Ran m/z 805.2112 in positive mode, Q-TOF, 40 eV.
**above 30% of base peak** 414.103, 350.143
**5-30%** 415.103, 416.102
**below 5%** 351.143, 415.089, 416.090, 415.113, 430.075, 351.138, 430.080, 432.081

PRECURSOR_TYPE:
[2M+Na]+
MolecularFormula:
C17H18FN5O3S
Rings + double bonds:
11
Suggested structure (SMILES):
c1(C#N)c(F)cccc1S(=O)(=O)NC1CCCN(c2cc(C)nn2C)C1=O
